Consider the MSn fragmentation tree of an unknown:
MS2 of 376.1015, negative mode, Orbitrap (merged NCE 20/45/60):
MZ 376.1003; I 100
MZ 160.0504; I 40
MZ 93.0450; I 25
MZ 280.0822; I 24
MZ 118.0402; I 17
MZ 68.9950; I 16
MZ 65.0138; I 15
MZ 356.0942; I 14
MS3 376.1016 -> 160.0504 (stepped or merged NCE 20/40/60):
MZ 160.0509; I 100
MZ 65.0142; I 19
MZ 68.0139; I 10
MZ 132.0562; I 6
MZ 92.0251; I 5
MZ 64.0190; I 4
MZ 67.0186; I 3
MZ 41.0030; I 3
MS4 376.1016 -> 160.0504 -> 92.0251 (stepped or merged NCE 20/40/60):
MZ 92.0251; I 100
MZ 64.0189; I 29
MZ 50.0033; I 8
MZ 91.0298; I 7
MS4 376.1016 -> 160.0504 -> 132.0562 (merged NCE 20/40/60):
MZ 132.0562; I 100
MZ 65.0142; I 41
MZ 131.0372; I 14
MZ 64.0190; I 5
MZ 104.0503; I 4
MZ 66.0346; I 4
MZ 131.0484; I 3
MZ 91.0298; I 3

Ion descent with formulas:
C17H13F3N5O2- -(C9H6N5O2)-> C8H7F3-
{"adduct": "[M-H]-", "formula": "C17H14F3N5O2", "smiles": "O=C(Nc1cccnc1)c1cnn2c1NC(c1ccco1)CC2C(F)(F)F"}
